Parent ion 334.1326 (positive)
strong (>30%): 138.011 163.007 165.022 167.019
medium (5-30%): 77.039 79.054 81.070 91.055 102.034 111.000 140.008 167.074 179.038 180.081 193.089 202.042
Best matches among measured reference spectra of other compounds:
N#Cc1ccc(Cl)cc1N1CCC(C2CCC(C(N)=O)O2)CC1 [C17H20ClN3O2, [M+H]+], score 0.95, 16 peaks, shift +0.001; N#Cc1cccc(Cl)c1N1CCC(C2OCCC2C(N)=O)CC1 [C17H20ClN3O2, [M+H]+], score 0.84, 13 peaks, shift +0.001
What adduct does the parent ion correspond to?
[M+H]+
What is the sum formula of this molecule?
C17H20ClN3O2
What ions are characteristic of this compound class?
77.039 = phenyl
SMILES:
c1(C#N)cc(Cl)ccc1N1CCC(C2CCC(C(N)=O)O2)CC1
Putative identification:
(2R,5S)-5-[1-(4-chloro-2-cyanophenyl)piperidin-4-yl]oxolane-2-carboxamide
MS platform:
Bruker timsTOF Pro 2
Energy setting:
60 eV
CCS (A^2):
170.9
